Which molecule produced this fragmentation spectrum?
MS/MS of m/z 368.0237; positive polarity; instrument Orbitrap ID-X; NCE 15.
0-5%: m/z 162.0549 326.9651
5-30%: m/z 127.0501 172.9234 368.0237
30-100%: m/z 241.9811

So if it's [M+H]+, the molecule itself is 368.0237 - 1.0073 = 367.0164 Da.
The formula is C14H14BrN3O4 (-0.9 ppm, RDBE 9).
Formulas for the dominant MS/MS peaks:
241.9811 C9H9BrNO2+, loss of C5H6N2O2
172.9234 C5H2BrO2+, loss of C9H13N3O2
127.0501 C5H7N2O2+, loss of C9H8BrNO2
Q: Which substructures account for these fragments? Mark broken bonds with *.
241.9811 *C1CCN(C(=O)c2ccc(Br)o2)C1
172.9234 *C(=O)c1ccc(Br)o1
127.0501 *Oc1nccnc1OC
It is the C14H14BrN3O4 compound drawn as COc1nccnc1OC1CCN(C(=O)c2ccc(Br)o2)C1.
